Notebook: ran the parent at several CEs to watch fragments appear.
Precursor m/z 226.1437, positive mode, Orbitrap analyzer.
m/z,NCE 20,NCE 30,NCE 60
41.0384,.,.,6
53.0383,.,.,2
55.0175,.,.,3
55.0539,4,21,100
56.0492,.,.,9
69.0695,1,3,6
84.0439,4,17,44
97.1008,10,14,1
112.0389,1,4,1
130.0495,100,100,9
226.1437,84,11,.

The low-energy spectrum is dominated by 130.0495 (C5H8NO3+), the high-energy spectrum by 55.0539 (C4H7+).
Adduct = [M+H]+
Fragments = 130.0495 C5H8NO3+, 97.1008 C7H13+, 84.0439 C4H6NO+, 55.0539 C4H7+
Formula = C12H19NO3
Smiles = O=C(O)C1CC(=O)N(C2CCCCCC2)C1
